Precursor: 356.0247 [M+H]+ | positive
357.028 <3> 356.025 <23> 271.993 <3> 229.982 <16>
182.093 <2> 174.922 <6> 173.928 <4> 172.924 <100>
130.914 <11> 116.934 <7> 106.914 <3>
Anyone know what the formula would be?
C13H14BrN3O4
Assign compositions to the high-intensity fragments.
271.993 C10H11BrNO3+, 229.982 C8H9BrNO2+, 172.924 C5H2BrO2+, 116.934 C3H2Br+
What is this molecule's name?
(2R,6R)-4-(2-bromofuran-3-carbonyl)-2-methyl-6-(5-methyl-1,3,4-oxadiazol-2-yl)morpholine
Top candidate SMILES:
Cc1nnc(C2CN(C(=O)c3ccoc3Br)CC(C)O2)o1
Instrument:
Bruker timsTOF Pro 2
CE:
stepped 20/40/60 eV
CCS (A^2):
164.2
